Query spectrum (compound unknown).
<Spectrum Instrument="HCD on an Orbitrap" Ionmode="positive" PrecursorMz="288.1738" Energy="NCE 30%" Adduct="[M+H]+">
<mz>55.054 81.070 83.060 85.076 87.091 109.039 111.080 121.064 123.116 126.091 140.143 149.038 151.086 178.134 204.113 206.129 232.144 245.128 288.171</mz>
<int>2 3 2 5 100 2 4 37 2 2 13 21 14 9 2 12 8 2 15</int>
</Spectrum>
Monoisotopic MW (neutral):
287.1667
Precursor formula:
C13H26N3O2S+
Which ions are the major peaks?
149.038 C4H9N2O2S+; 140.143 C9H18N+; 87.091 C4H11N2+; 85.076 C4H9N2+
What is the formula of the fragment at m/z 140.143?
C9H18N+
For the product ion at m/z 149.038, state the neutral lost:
C9H17N
Provide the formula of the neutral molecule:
C13H25N3O2S
double_bond_equivalents:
3
Which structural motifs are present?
secondary amine; sulfonamide; piperidine; piperazine
Inferred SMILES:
O=S(=O)(N1CCNCC1)N1CCCCC1C1CCC1
